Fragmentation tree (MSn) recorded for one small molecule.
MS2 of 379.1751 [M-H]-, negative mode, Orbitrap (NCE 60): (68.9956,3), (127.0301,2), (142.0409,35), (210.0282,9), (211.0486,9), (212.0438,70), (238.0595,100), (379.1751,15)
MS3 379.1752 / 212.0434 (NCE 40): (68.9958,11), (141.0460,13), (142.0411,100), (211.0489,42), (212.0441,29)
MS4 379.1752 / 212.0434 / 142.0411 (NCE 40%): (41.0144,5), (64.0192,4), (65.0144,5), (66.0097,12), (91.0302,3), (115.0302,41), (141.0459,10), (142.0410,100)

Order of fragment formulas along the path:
C19H22F3N4O-, minus C10H17NO gives C9H5F3N3-, minus CHF3 gives C8H4N3-
Formula	C19H23F3N4O
Smiles	FC(F)(F)c1nc(NC2CCN(CC3CCCO3)CC2)c2ccccc2n1
